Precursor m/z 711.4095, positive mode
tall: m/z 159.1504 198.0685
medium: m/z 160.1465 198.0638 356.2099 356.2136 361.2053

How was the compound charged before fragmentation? [2M+H]+
Neutral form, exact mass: 355.2008
Formula: C19H25N5O2
Determine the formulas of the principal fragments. 356.2099 C19H26N5O2+; 159.1504 C8H19N2O+
How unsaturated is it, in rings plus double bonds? 10
Assigned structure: CC1CN(CC(C)O)CCN1C(=O)Nc1cnc(-c2ccccc2)nc1
Instrument: Bruker timsTOF Pro 2
CE: 40 eV
Collision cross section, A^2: 271.2
